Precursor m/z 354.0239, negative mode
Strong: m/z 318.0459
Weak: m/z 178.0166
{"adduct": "[M+Cl]-", "formula": "C15H14ClN3OS", "precursor_ion": "C15H14Cl2N3OS-", "fragments": "318.0459 C15H13ClN3OS-", "smiles": "OC(CCNc1ncnc2ccc(Cl)cc12)c1ccsc1", "instrument": "Orbitrap ID-X", "collision_energy": "NCE 20"}
